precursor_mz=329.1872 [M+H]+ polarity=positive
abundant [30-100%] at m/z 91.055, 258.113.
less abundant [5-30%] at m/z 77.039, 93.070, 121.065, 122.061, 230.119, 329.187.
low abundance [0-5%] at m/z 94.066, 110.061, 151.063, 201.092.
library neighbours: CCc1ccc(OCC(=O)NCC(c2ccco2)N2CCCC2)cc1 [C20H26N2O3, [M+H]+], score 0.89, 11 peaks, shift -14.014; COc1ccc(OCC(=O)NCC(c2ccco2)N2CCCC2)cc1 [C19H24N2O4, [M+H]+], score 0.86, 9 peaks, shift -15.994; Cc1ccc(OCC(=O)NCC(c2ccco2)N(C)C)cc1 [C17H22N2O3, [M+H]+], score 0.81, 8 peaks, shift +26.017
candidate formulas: C13H26F2N2O5 (-3.2 ppm), C19H24N2O3 (+3.8 ppm), C15H30ClFO4 (-5.3 ppm), C14H30F2N2S2 (-5.9 ppm), C15H28F3O2P (+6.2 ppm); 37 CHNOPSFCl formulas within 10 ppm
formula: C19H24N2O3
neutral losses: C4H9N (pyrrolidine) to 258.113
smiles: Cc1ccc(OCC(=O)NCC(c2ccco2)N2CCCC2)cc1
instrument: Bruker timsTOF Pro 2
collision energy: stepped 20/40/60 eV
ccs: 183.3
